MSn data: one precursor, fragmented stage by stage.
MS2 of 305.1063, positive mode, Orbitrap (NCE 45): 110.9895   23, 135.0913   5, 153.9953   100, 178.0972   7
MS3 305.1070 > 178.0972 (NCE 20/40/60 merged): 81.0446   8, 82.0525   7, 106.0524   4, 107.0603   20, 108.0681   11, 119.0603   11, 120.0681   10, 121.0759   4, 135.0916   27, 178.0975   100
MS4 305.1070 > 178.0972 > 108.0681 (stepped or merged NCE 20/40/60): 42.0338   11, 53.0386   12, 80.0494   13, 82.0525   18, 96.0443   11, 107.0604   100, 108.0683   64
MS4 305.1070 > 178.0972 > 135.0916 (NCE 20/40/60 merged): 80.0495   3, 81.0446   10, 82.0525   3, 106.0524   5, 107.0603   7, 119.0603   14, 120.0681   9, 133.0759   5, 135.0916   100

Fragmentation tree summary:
C14H17N4O2S+ -(C5H5NOS)-> C9H12N3O+ -(C3H4NO)-> C6H8N2+
C14H17N4O2S+ -(C5H5NOS)-> C9H12N3O+ -(CHNO)-> C8H11N2+
{"adduct": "[M+H]+", "formula": "C14H16N4O2S", "smiles": "n1cc[nH]c1C1CCN(C(=O)c2ccc(C(N)=O)s2)CC1"}
